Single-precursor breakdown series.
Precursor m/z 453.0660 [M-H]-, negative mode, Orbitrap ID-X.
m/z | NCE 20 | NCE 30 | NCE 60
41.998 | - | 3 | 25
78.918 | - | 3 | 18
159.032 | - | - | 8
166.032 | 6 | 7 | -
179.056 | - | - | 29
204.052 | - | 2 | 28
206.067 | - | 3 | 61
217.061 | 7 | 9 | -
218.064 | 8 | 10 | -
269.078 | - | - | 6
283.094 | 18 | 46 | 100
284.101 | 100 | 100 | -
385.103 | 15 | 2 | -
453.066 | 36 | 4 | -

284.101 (C13H12N6O2-) is most intense at low collision energy but is overtaken by 283.094 (C13H11N6O2-) at high collision energy.
1. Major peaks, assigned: 284.101 C13H12N6O2-; 283.094 C13H11N6O2-; 206.067 C8H8N5O2-; 204.052 C8H6N5O2-; 179.056 C7H7N4O2-; 78.918 Br-; 41.998 CNO-
2. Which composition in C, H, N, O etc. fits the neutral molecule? C20H19BrN6O2
3. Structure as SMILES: Cn1c(=O)c2c(nc(NCc3cccnc3)n2Cc2cccc(Br)c2)n(C)c1=O
4. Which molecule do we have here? 7-[(3-bromophenyl)methyl]-1,3-dimethyl-8-(3-pyridinylmethylamino)purine-2,6-dione
